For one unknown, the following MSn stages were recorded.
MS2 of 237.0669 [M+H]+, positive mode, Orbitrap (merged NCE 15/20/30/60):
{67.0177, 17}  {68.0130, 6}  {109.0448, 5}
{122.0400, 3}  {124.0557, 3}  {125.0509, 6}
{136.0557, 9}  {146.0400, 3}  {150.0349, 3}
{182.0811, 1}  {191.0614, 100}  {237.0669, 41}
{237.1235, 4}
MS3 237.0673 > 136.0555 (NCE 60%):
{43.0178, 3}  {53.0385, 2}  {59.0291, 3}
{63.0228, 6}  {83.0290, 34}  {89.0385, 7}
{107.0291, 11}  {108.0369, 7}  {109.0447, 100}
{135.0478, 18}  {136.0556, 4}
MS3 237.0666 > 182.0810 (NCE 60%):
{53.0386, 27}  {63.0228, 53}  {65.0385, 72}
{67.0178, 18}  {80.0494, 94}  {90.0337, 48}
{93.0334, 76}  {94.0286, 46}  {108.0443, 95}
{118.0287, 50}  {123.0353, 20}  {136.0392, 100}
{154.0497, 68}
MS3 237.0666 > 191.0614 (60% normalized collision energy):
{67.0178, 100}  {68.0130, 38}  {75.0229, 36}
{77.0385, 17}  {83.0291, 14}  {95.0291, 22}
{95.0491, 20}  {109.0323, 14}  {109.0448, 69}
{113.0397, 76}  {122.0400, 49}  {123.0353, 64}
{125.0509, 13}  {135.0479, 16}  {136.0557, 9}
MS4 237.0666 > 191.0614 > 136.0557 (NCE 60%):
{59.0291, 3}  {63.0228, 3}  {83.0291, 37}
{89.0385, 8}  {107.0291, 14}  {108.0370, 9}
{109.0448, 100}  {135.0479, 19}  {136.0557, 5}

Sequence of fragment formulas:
C11H10FN2O3+ -(CH2O2)-> C10H8FN2O+ -(C2HNO)-> C8H7FN+
What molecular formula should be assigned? C11H9FN2O3
Predicted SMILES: c1(CC(=O)O)cc(=O)n(-c2ccc(F)cc2)[nH]1
